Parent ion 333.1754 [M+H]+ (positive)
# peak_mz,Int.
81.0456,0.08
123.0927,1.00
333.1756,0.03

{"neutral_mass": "332.1671", "formula": "C17H24N4OS", "fragments": "123.0927 C7H11N2+; 81.0456 C4H5N2+", "rdbe": "8", "smiles": "CC(C)n1cc(CN2CCCN(C(=O)c3ccsc3)CC2)cn1", "instrument": "Bruker timsTOF Pro 2", "collision_energy": "20 eV", "ccs": "181.0"}
